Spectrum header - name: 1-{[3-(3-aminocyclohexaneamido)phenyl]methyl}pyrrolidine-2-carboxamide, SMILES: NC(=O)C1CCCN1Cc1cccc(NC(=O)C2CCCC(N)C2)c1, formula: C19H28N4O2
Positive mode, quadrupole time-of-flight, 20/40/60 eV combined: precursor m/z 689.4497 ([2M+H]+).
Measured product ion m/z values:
345.2293   100, 300.2072   37, 220.1455   4, 175.1229   4, 106.0654   3, 283.1802   2
CCS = 257.9
